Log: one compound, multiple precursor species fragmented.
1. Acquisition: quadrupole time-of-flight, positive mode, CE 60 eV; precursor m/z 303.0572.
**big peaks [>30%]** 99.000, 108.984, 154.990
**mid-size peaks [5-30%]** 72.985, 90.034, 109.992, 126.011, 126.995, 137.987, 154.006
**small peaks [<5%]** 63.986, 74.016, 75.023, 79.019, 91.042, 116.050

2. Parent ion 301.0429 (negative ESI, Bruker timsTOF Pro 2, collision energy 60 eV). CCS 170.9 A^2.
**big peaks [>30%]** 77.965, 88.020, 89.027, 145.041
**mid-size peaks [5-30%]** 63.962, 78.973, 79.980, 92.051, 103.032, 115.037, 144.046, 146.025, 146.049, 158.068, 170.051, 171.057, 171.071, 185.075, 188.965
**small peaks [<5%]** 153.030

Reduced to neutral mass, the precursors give 302.0499 from 303.0572 as [M+H]+, 302.0502 from 301.0429 as [M-H]-.
Composition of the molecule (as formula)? C12H15ClN2O3S. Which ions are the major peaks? from the [M-H]- precursor, 144.046 C9H6NO-; 79.980 H2NO2S-; 78.973 HNO2S-; 77.965 NO2S-; 63.962 O2S-. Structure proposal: C=C(C)CN(C)C(=O)c1ccc(S(N)(=O)=O)cc1Cl.
